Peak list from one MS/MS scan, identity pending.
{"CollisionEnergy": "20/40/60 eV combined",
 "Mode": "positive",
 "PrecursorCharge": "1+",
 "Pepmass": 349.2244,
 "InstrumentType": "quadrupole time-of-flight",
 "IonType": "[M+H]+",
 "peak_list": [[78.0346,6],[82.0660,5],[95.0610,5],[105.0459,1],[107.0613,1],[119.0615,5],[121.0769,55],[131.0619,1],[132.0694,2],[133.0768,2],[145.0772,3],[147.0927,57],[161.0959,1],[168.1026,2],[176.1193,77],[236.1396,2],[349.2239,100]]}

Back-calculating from [M+H]+, 349.2244 - 1.0073 yields a neutral mass of 348.2171 Da.
Taking C18H28N4O3 from the 21 candidates at 10 ppm (+2.8 ppm error, RDBE 7).
The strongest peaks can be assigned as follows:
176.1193 C10H14N3+, loss of C8H15NO3
147.0927 C9H11N2+, loss of C9H18N2O3
121.0769 C7H9N2+, loss of C11H20N2O3
119.0615 C7H7N2+, loss of C11H22N2O3
95.0610 C5H7N2+, loss of C13H22N2O3
82.0660 C5H8N+, loss of C13H21N3O3
78.0346 C5H4N+, loss of C13H25N3O3
Suggested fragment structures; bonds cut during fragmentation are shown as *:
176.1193 *CN1CCN(c2ccccn2)CC1
147.0927 *CCN(CC*)c1ccccn1
78.0346 *c1ccccn1
In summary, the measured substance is COC1CC(CO)N(C(=O)CCN2CCN(c3ccccn3)CC2)C1, of composition C18H28N4O3.
